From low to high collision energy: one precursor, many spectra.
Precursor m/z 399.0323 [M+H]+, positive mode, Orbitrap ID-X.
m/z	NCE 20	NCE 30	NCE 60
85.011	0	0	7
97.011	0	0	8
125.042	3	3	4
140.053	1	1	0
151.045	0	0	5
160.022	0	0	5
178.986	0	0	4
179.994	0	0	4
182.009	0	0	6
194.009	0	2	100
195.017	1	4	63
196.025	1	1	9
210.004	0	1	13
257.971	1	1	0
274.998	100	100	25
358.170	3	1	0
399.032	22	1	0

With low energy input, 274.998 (C9H11N2O2S3+) is the prominent product ion; with high energy input, 194.009 (C9H8NS2+) is.
FRAGMENTS	274.998 C9H11N2O2S3+, 195.017 C9H9NS2+, 194.009 C9H8NS2+
FORMULA	C16H18N2O2S4
SMILES	CCc1csc(-c2ccc(S(=O)(=O)NC(CC)c3cccs3)s2)n1
NAME	5-(4-ETHYL-1,3-THIAZOL-2-YL)-N-[1-(THIOPHEN-2-YL)PROPYL]THIOPHENE-2-SULFONAMIDE
